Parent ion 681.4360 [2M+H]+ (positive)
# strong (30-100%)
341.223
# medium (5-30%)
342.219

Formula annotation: C21H28N2O2
Looking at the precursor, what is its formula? C42H57N4O4+
Instrument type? Bruker timsTOF Pro 2
Which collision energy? 20 eV
CCS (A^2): 273.9
